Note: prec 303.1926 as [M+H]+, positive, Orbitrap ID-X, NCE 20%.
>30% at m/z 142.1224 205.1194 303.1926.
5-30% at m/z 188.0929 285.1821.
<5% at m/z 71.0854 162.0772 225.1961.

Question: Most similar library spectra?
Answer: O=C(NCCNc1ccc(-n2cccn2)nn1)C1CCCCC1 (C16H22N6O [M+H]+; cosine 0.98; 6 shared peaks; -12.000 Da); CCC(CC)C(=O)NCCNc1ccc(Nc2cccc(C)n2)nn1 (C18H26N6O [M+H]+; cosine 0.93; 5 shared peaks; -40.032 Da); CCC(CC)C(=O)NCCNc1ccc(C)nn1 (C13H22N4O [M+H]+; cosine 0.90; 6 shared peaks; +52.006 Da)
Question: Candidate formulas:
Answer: C15H22N6O (-0.6 ppm), C15H30N2S2 (+0.9 ppm), C20H24F2 (+2.4 ppm), C12H23FN6O2 (-4.4 ppm); 8 CHNOPSFCl formulas within 5 ppm
Question: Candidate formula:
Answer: C15H22N6O
Question: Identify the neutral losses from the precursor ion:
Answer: H2O (water) to 285.1821
Question: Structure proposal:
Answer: CCC(CC)C(=O)NCCNc1ccc(-n2cccn2)nn1
